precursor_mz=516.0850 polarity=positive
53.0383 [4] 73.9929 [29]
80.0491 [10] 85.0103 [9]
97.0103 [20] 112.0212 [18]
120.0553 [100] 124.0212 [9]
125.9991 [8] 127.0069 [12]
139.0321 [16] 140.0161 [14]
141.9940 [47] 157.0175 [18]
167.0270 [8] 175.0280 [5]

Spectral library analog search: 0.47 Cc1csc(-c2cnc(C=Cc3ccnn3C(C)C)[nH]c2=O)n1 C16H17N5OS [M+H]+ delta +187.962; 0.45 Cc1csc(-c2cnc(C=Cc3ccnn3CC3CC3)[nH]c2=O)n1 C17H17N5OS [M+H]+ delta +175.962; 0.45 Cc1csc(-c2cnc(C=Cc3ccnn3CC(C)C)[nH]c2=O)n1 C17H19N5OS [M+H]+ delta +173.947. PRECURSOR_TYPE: [M]+. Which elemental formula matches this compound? C19H18N9O5S2+. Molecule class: Lactams / Beta lactams. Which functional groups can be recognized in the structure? carboxylic acid; amide; lactam; thioether; imidazole. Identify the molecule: Cefozopran. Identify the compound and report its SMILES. S1CC(C[n+]2ccn3ncccc32)=C(C(=O)O)N2C(=O)C(NC(=O)C(=NOC)c3nsc(N)n3)C12. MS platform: Orbitrap ID-X. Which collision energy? NCE 60.
